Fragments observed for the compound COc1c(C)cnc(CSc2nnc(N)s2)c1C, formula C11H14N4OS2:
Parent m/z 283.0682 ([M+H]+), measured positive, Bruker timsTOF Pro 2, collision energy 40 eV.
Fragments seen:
77.039	7
91.054	5	C7H7+
93.070	11
102.012	4	C2H4N3S+
120.081	25	C8H10N+
136.076	16	C8H10NO+
148.076	5	C9H10NO+
150.092	14	C9H12NO+
166.033	29	C8H8NOS+
180.049	4	C9H10NOS+
181.056	3
182.064	100	C9H12NOS+
